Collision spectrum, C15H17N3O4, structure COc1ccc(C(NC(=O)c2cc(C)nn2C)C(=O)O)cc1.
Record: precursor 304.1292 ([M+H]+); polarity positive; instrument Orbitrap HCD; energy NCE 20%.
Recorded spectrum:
intense [above 30% of base peak]	304.129 [C15H18N3O4+] 258.124 [C14H16N3O2+] 165.055 [C9H9O3+]
moderate [5-30%]	140.082 [C6H10N3O+]
faint [below 5%]	196.072 [C8H10N3O3+] 137.060 [C8H9O2+]
